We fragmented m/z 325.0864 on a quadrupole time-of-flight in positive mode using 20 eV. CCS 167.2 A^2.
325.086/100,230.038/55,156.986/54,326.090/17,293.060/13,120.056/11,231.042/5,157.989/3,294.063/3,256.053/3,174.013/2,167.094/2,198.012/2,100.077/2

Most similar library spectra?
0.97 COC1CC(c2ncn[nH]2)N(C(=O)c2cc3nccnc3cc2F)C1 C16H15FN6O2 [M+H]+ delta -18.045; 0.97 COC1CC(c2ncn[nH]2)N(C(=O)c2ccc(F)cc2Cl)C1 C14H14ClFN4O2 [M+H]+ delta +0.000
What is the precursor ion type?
[M+H]+
Possible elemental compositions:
C14H14ClFN4O2 (+0.6 ppm), C15H18ClN2O2P (-1.0 ppm), C12H18F2N2O2S2 (+4.2 ppm), C12H13ClF4N4 (+8.1 ppm); 87 CHNOPSFCl formulas within 10 ppm
What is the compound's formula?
C14H14ClFN4O2
Fragment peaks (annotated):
293.060 C13H11ClFN4O+; 230.038 C10H10ClFNO2+; 156.986 C7H3ClFO+
Translate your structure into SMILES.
COC1CC(c2ncn[nH]2)N(C(=O)c2cccc(F)c2Cl)C1
Compound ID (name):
5-[(2S,4R)-1-(2-chloro-3-fluorobenzoyl)-4-methoxypyrrolidin-2-yl]-1H-1,2,4-triazole
